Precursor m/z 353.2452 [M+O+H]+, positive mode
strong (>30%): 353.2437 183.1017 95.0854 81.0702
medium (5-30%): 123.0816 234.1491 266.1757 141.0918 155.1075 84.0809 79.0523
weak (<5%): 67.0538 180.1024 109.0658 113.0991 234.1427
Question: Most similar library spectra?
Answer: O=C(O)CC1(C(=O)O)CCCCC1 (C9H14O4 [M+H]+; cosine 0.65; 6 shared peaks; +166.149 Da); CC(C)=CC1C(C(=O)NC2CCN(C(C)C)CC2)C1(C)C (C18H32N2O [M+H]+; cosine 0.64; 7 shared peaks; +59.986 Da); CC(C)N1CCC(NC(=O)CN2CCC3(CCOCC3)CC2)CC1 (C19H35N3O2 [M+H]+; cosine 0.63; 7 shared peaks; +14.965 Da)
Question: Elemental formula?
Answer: C19H32N2O3
Question: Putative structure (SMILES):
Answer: COC(=O)CC1(CC(=O)N2CCC(N3CCCC3)CC2)CCCC1
Question: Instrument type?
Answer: Bruker timsTOF Pro 2
Question: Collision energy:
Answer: stepped 20/40/60 eV
Question: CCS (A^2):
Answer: 181.3
